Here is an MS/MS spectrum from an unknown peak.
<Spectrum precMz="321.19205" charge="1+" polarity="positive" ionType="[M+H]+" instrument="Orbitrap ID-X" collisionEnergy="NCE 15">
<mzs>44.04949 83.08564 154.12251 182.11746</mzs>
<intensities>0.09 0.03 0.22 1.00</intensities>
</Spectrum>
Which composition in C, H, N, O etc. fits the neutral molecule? C16H24N4O3. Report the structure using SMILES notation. C1CCCCC1C(=O)NC(C)C(=O)NCc1nc(C2CC2)no1.
